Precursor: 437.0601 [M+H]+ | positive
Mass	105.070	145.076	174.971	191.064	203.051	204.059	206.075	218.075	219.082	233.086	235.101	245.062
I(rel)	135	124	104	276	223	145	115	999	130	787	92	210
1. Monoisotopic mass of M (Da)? 436.0528
2. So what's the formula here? C19H18Cl2N4O2S
3. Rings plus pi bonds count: 12
4. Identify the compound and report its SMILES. CSc1nnc(CNC(=O)COc2ccc(Cl)cc2Cl)n1-c1cccc(C)c1
5. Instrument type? Orbitrap ID-X
6. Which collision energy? NCE 45%
